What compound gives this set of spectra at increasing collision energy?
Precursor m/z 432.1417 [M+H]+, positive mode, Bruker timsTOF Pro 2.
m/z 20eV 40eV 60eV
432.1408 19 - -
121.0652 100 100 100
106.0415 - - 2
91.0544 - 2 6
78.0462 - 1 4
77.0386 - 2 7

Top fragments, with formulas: 121.0652 C8H9O+
Which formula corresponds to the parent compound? C21H25N3O3S2
SMILES: c1cc(OC)ccc1COCC(O)CSc1nc(N)c2c3c(sc2n1)CCCC3
